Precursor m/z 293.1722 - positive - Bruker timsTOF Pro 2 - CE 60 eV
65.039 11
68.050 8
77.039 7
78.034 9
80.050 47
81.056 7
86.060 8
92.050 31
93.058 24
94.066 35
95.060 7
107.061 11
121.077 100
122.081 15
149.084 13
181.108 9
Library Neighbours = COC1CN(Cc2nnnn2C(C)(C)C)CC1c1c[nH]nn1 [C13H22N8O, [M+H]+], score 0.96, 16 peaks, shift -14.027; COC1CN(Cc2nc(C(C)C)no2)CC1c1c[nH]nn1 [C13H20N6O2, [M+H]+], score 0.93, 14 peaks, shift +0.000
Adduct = [M+H]+
Formula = C13H20N6O2
Smiles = CCCc1noc(CN2CC(OC)C(c3c[nH]nn3)C2)n1
